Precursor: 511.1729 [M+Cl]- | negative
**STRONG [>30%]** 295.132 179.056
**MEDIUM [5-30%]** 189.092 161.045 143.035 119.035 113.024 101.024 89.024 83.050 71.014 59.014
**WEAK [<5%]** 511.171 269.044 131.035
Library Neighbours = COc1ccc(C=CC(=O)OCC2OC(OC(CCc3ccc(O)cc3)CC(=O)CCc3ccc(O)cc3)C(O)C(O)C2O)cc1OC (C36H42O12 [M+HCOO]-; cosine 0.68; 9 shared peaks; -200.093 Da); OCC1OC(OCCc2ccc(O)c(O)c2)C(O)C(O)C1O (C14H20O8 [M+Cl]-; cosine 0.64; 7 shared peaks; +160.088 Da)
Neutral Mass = 476.2046
Candidate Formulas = C25H32O9 (-2.4 ppm), C18H38ClFN4O3S2 (-4.8 ppm), C24H36ClF2O3P (-5.0 ppm); 119 CHNOPSFCl formulas within 5 ppm
Formula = C25H32O9
Fragments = 189.092 C12H13O2-; 179.056 C6H11O6-; 89.024 C3H5O3-; 83.050 C5H7O-; 59.014 C2H3O2-
Diagnostic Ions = 113.024 = hexuronic-acid or hexose ring fragment; 59.014 = acetate or sugar cross-ring ion
Np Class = Shikimates and Phenylpropanoids; Diarylheptanoids; Linear diarylheptanoids
Groups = ketone, phenol, alcohol, glycoside, benzene ring
Smiles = O=C(CCc1ccc(O)cc1)CC(CCc1ccc(O)cc1)OC1OC(CO)C(O)C(O)C1O
Name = 1,7-bis(4-hydroxyphenyl)-5-[(2R,3R,4S,5S,6R)-3,4,5-trihydroxy-6-(hydroxymethyl)oxan-2-yl]oxyheptan-3-one
Main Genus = Betula
Instrument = Orbitrap ID-X
Collision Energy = merged NCE 20/30/60
